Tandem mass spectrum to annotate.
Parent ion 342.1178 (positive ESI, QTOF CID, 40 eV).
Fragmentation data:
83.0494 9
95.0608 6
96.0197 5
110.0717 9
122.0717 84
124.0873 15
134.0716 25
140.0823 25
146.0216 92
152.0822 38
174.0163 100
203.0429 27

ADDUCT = [M+H]+
FORMULA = C14H14F3N5O2
GROUPS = amide, pyridine, trifluoromethyl
SMILES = O=C(NCC1CCOC1c1ncn[nH]1)c1ncccc1C(F)(F)F
